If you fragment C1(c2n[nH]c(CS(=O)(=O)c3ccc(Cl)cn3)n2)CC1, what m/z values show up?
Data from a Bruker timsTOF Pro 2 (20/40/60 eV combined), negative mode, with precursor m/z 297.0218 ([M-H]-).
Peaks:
mz,intensity,formula
117.046,27,
127.990,32,
141.046,42,
156.058,33,
175.959,144,C5H3ClNO2S-
192.036,41,
197.083,672,
233.060,999,
297.022,20,C11H10ClN4O2S-
